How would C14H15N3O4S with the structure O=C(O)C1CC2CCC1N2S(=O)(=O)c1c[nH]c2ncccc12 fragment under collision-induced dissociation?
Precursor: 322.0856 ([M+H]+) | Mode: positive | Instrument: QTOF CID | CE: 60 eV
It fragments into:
MAJOR (above 30% of base peak): 118.0526 [C7H6N2+]	133.0399
MODERATE (5-30%): 78.0339 [C5H4N+]	80.0491 [C5H6N+]	90.0338	91.0416	117.0450 [C7H5N2+]
MINOR (below 5%): 77.0380 [C6H5+]	78.0420	79.0538 [C6H7+]	81.0691 [C6H9+]	115.0546	116.0586	124.0764 [C7H10NO+]	181.0053 [C7H5N2O2S+]
